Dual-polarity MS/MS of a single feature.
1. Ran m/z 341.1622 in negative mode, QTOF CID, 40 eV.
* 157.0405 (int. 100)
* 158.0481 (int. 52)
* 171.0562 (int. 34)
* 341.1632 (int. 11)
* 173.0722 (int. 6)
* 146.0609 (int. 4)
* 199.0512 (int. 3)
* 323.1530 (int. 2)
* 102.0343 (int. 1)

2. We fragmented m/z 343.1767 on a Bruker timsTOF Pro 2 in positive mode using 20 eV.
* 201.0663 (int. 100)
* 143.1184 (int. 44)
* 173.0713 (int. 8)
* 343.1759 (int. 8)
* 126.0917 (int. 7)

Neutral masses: 342.1695 from 341.1622 as [M-H]-, 342.1694 from 343.1767 as [M+H]+.
Composition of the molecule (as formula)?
C18H22N4O3
Annotate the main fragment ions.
from the [M-H]- precursor, 173.0722 C10H9N2O-, 171.0562 C10H7N2O-, 158.0481 C9H6N2O-, 157.0405 C9H5N2O-, 146.0609 C9H8NO-
Q: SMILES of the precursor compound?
N#Cc1c2c(cn(CC(=O)NCCCN3CCCC3=O)c1=O)CCC2
What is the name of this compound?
2-{4-cyano-3-oxo-2H,3H,5H,6H,7H-cyclopenta[c]pyridin-2-yl}-N-[3-(2-oxopyrrolidin-1-yl)propyl]acetamide
